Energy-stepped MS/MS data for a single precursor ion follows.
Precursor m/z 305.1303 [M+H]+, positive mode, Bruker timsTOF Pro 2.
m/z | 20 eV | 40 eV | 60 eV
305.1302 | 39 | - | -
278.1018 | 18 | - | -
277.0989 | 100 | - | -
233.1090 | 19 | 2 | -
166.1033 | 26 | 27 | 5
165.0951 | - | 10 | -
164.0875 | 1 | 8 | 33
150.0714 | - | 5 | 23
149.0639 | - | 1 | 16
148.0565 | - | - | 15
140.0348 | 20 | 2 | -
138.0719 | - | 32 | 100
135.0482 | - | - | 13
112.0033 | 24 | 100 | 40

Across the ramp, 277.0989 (C14H14FN2O3+) is the base peak at the low end and 138.0719 (C8H9FN+) at the high end.
fragments: 277.0989 C14H14FN2O3+, 233.1090 C13H14FN2O+, 166.1033 C10H13FN+, 164.0875 C10H11FN+, 150.0714 C9H9FN+, 149.0639 C9H8FN+, 148.0565 C9H7FN+, 140.0348 C6H6NO3+
formula: C16H17FN2O3
smiles: CCOc1nc(C(=O)N2CCCc3ccc(F)c(C)c32)co1
